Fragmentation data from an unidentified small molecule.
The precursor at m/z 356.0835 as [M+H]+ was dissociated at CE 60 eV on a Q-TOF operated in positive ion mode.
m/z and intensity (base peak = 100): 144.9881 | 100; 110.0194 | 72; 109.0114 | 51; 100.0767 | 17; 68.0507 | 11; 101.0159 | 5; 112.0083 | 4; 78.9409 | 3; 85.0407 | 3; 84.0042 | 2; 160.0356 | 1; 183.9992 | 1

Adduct [M+H]+ -> M = 356.0835 - 1.0073 = 355.0762 Da
formula_candidates=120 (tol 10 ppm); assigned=C15H18ClN3O3S; error=+1.4 ppm; rdbe=8
Taking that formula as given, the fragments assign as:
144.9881 C6H6ClS+, loss of C9H13N3O3
110.0194 C6H6S+, loss of C9H13ClN3O3
109.0114 C6H5S+, loss of C9H14ClN3O3
100.0767 C5H10NO+, loss of C10H9ClN2O2S
85.0407 C3H5N2O+, loss of C12H14ClNO2S
68.0507 C4H6N+, loss of C11H13ClN2O3S
Fragment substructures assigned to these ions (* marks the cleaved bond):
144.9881 *C(C)c1ccc(Cl)s1
110.0194 *c1ccc(C(*)C)s1
109.0114 *c1ccc(C(*)C)s1
100.0767 *C1CC(OC)CN1*
Candidate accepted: COC1CC(c2nnc(C)o2)N(C(=O)C(C)c2ccc(Cl)s2)C1, C15H18ClN3O3S.
Some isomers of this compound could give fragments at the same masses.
